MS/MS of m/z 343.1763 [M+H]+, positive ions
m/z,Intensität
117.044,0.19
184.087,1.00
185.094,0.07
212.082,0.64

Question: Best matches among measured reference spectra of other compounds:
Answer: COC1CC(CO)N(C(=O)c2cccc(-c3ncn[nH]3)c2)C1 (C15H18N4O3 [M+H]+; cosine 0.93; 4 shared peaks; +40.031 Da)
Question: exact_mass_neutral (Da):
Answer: 342.1692
Question: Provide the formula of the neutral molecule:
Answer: C18H22N4O3
Question: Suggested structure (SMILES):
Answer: O=C(c1ccc(-c2n[nH]c(C3CC3)n2)cc1)N1CCOCC1CCO
Question: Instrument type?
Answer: Orbitrap ID-X
Question: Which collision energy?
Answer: NCE 60
